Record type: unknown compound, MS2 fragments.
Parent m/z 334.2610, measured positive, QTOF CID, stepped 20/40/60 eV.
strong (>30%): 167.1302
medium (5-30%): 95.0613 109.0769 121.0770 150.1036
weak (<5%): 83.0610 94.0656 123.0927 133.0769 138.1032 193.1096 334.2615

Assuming [M+H]+, subtracting the adduct gives 334.2610 - 1.0073 = 333.2537 Da for the neutral.
Neutral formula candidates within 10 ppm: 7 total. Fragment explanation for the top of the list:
C15H32FN5O2 -0.8 ppm, 2%
C16H36N3O2P -2.4 ppm, 59%
C18H31N5O +2.6 ppm, 100%
C15H35N5OS -7.5 ppm, 2%
Best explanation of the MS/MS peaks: C18H31N5O (+2.6 ppm, RDBE 6).
Observed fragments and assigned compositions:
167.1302 C8H15N4+, loss of C10H17NO
150.1036 C8H12N3+, loss of C10H20N2O
121.0770 C7H9N2+, loss of C11H23N3O
109.0769 C6H9N2+, loss of C12H23N3O
95.0613 C5H7N2+, loss of C13H25N3O
83.0610 C4H7N2+, loss of C14H25N3O
Fragment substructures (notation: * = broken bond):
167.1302 *N1CC(N)C(c2cn(C)cn2)C1
109.0769 *CC(*)c1cn(C)cn1
95.0613 *C(*)c1cn(C)cn1
83.0610 *c1cn(C)cn1
Structure: CCC1(C)CCC(NC(=O)N2CC(N)C(c3cn(C)cn3)C2)CC1 (C18H31N5O).
